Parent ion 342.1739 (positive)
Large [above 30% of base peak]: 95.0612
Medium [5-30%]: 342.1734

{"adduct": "[M+H]+", "neutral_mass": "341.1652", "formula": "C18H20FN5O", "name": "4-cyano-N-{[(2S,4S)-4-fluoro-1-[(1-methyl-1H-pyrazol-5-yl)methyl]pyrrolidin-2-yl]methyl}benzamide", "smiles": "Cn1nccc1CN1CC(F)CC1CNC(=O)c1ccc(C#N)cc1", "instrument": "Bruker timsTOF Pro 2", "collision_energy": "stepped 20/40/60 eV", "ccs": "184.3"}
